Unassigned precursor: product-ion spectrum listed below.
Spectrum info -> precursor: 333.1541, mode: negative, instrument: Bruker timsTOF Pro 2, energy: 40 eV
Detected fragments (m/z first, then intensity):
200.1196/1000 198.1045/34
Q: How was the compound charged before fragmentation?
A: [M-H]-
Q: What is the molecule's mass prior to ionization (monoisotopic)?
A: 334.1605
Q: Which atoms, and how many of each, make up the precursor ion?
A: C17H19F2N4O-
Q: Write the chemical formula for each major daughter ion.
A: 200.1196 C12H14N3-
Q: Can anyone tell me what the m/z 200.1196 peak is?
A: C12H14N3-
Q: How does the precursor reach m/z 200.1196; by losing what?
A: C5H5F2NO
Q: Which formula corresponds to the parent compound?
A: C17H20F2N4O
Q: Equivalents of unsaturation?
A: 9
Q: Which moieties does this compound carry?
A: urea; benzene ring; piperidine; imidazole
Q: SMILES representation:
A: O=C(NC1CC(F)(F)C1)N1CCC(c2nc3ccccc3[nH]2)CC1
Q: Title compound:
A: 4-(1H-1,3-benzodiazol-2-yl)-N-(3,3-difluorocyclobutyl)piperidine-1-carboxamide
